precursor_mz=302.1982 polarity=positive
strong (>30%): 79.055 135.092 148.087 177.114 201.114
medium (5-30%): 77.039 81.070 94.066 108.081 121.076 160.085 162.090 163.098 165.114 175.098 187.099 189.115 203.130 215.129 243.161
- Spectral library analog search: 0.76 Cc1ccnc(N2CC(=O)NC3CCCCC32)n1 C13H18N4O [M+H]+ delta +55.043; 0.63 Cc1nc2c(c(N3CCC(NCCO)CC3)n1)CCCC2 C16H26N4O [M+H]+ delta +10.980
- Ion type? [M+H]+
- Give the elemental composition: C16H23N5O
- MS2 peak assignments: 177.114 C9H13N4+; 148.087 C8H10N3+; 135.092 C8H11N2+
- SMILES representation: Nc1nc2c(c(N3CCC4NC(=O)CCC4C3)n1)CCCC2
- Instrument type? Bruker timsTOF Pro 2
- Energy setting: 60 eV
- Collision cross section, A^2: 174.8
